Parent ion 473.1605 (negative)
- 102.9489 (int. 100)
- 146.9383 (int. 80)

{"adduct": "[M+Cl]-", "candidate_formulas": "C16H23F5N8O (-0.9 ppm), C23H26N4O5 (+1.8 ppm), C25H33Cl2FO (+4.2 ppm), C18H32FN2O7P (-4.6 ppm); 85 CHNOPSFCl formulas within 5 ppm", "formula": "C23H26N4O5", "instrument": "Orbitrap ID-X", "collision_energy": "60% (normalized)"}
